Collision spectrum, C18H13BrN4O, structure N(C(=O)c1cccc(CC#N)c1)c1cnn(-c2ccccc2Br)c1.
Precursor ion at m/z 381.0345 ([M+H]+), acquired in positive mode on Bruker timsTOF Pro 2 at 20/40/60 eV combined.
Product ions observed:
89.039 ... 18%
116.050 ... 53%
144.046 ... 100%
200.082 ... 5%
338.029 ... 3%
381.035 ... 77%
